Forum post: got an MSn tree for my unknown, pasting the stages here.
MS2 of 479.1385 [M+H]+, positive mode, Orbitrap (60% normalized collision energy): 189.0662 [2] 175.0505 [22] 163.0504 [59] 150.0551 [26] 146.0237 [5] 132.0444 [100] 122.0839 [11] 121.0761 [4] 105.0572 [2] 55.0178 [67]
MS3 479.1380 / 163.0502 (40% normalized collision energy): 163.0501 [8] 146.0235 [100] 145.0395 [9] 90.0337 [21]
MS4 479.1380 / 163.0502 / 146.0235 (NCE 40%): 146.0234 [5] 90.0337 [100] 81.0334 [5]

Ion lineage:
C24H23N4O5S+, minus C16H16N2O3S gives C8H7N2O2+, minus H3N gives C8H4NO2+
Molecular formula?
C24H22N4O5S
Q: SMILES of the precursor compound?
Cc1ccc(NC(=O)CCn2c(=O)[nH]c(=O)c3ccccc32)cc1NS(=O)(=O)c1ccccc1
